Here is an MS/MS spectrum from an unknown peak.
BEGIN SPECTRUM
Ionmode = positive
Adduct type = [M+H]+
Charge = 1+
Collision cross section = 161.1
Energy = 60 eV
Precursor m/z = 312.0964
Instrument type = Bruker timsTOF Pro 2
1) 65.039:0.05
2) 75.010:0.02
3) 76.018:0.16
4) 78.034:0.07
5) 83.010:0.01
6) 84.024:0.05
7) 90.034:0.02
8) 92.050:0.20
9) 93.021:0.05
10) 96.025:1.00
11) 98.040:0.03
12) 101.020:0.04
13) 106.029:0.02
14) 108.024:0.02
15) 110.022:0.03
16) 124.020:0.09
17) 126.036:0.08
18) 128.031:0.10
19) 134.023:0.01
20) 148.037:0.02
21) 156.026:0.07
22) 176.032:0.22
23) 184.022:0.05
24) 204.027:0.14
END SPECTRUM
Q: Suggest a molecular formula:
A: C14H12F3N3O2
Q: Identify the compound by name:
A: N-(4-methylpyridin-2-yl)-2-(2,2,2-trifluoroethoxy)pyridine-3-carboxamide
Q: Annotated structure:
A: c1cc(C)cc(NC(=O)c2cccnc2OCC(F)(F)F)n1
